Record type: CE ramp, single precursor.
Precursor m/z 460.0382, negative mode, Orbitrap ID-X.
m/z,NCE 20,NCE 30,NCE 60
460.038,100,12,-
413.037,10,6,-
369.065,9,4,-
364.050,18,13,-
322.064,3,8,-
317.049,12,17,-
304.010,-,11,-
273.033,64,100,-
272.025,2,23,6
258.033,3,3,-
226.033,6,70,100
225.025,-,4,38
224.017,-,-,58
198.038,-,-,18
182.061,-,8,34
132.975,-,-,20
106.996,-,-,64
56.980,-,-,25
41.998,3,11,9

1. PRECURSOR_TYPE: [M-H]-
2. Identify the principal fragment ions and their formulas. 132.975 C7HOS-; 106.996 C6H3S-; 41.998 CNO-
3. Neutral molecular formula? C18H15N5O6S2
4. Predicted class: Benzenoids > Benzene and substituted derivatives > Benzenesulfonamides
5. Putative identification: Necrosulfonamide
6. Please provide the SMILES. N(c1nccnc1OC)S(=O)(=O)c1ccc(NC(=O)C=Cc2ccc([N+](=O)[O-])s2)cc1
